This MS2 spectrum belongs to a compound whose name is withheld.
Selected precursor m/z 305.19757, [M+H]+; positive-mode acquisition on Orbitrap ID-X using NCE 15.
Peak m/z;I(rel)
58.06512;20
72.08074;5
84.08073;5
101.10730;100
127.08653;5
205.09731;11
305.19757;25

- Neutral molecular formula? C16H24N4O2
- Assigned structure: CN(C)C1CN(C(=O)Nc2cccc(N3CCOCC3)c2)C1
